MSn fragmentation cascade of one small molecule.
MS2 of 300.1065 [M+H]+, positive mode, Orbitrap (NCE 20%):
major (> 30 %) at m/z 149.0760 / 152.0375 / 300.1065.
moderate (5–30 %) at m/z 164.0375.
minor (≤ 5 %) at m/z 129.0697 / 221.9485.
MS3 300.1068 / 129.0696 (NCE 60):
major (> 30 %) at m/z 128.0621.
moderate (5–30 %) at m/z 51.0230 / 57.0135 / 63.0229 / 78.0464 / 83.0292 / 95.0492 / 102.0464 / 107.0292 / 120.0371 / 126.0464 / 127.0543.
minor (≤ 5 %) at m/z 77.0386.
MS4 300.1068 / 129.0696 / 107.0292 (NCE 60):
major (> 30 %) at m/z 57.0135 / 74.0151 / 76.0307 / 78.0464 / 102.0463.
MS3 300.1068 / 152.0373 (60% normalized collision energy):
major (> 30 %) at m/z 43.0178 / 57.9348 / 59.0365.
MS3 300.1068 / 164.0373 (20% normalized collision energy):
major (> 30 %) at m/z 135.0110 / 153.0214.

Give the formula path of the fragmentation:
C14H19FNO3S+, minus C4H10FNO3S gives C10H9+
C14H19FNO3S+, minus C10H9F gives C4H10NO3S+
C14H19FNO3S+, minus C9H9F gives C5H10NO3S+
Formula: C14H18FNO3S
Smiles: C1CCN(C(=O)CS(=O)(=O)CC)C1c1cccc(F)c1
